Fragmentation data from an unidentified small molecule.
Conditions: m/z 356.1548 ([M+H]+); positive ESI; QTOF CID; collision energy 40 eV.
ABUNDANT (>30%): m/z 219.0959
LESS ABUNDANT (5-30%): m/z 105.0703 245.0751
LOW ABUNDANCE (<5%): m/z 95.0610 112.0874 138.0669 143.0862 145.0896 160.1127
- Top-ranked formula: C18H21N5OS
- Structure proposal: Cc1ccc(Cc2sc(NC(=O)Nc3c(C)n[nH]c3C)nc2C)cc1
